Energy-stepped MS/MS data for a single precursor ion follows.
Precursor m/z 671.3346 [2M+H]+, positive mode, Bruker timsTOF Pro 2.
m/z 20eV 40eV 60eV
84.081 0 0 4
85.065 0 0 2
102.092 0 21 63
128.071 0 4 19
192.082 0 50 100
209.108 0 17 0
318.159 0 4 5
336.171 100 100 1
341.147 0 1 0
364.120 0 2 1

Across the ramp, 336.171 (C20H22N3O2+) is the base peak at the low end and 192.082 (C14H10N+) at the high end.
FRAGMENTS	336.171 C20H22N3O2+, 209.108 C14H13N2+, 192.082 C14H10N+, 128.071 C6H10NO2+, 102.092 C5H12NO+
FORMULA	C20H21N3O2
SMILES	N#Cc1ccccc1-c1ccc(CNC(=O)N2CCCC2CO)cc1
